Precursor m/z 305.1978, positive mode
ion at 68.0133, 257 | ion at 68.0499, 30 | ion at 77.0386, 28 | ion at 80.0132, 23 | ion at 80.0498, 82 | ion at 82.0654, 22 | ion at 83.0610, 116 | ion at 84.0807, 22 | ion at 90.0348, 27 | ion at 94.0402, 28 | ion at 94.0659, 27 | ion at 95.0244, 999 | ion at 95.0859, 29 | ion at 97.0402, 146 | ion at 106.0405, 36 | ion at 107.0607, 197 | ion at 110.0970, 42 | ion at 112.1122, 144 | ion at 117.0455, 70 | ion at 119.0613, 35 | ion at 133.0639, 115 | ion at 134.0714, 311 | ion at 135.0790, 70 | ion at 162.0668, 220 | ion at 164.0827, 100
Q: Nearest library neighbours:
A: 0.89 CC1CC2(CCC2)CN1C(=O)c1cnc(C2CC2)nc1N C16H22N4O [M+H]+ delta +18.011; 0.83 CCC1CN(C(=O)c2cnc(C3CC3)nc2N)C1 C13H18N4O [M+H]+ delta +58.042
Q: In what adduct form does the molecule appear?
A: [M+H]+
Q: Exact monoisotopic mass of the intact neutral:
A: 304.1899
Q: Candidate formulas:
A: C16H24N4O2 (+2.0 ppm), C11H25ClN8 (+4.8 ppm), C13H28N4O2S (-9.1 ppm); 12 CHNOPSFCl formulas within 10 ppm
Q: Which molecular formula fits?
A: C16H24N4O2
Q: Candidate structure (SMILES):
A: N1(C(=O)c2cnc(C3CC3)nc2N)CCCCC(COC)C1
Q: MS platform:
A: Bruker timsTOF Pro 2
Q: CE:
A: 60 eV
Q: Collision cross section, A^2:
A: 172.7
